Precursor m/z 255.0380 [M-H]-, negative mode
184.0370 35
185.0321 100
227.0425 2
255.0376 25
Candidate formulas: C6H8ClF3N6 (+0.7 ppm), C8H14ClFN2O2S (+1.6 ppm), C11H7F3N2O2 (-2.7 ppm); 15 CHNOPSFCl formulas within 5 ppm. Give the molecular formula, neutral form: C11H7F3N2O2. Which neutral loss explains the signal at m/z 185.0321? C3H2O2. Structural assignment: CC(=O)C(=O)Nc1ccc(C#N)c(C(F)(F)F)c1. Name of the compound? N-[4-CYANO-3-(TRIFLUOROMETHYL)PHENYL]-2-OXOPROPANAMIDE. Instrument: Orbitrap ID-X. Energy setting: NCE 30%.
